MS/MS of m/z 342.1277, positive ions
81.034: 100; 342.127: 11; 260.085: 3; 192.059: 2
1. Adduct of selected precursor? [M+H]+
2. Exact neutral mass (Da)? 341.1198
3. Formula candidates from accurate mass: C18H19N3O2S (+1.8 ppm), C15H23ClF3NS (+3.6 ppm), C12H19ClF3N5O (-7.6 ppm); 64 CHNOPSFCl formulas within 10 ppm
4. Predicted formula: C18H19N3O2S
5. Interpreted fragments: 260.085 C13H14N3OS+; 81.034 C5H5O+
6. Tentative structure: Cc1ccc(-c2nnc(SC3CCOC3)n2Cc2ccco2)cc1
7. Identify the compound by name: 4-[(furan-2-yl)methyl]-3-(4-methylphenyl)-5-(oxolan-3-ylsulfanyl)-4H-1,2,4-triazole
8. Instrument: Bruker timsTOF Pro 2
9. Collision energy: 20 eV
10. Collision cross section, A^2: 181.0
